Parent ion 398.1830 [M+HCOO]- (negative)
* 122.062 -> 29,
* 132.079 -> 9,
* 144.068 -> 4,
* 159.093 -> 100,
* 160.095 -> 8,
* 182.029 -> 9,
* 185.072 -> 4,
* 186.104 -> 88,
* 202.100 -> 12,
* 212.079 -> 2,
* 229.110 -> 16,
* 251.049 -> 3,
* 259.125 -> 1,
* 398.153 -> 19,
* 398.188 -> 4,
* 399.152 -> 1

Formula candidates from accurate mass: C19H23N5O2 (-1.1 ppm), C16H32FNO2S2 (-3.0 ppm), C11H28ClN9S (-8.2 ppm), C22H27NOS (+9.8 ppm); 32 CHNOPSFCl formulas within 10 ppm. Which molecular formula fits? C19H23N5O2. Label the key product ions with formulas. 186.104 C11H12N3-, 159.093 C10H11N2-, 122.062 C7H8NO-. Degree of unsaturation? 11. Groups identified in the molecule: lactam, urea, benzene ring, pyrazole. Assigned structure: Cc1ccc(-n2cc(NC(=O)NC3CC(=O)N(C4CC4)C3)cn2)c(C)c1. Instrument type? Bruker timsTOF Pro 2. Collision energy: 40 eV. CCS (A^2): 210.1.
